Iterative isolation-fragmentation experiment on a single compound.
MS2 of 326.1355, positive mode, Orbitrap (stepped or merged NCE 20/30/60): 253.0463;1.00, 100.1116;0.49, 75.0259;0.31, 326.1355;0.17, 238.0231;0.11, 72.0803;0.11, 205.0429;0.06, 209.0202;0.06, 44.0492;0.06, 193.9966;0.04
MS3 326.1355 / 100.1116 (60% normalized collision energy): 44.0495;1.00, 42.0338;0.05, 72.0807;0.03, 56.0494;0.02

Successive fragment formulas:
C15H24N3OS2+, minus C9H10N2OS2 gives C6H14N+
ADDUCT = [M+H]+
FORMULA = C15H23N3OS2
SMILES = CCN(CC)CCOc1nc(SC)nc2sc(C)c(C)c12
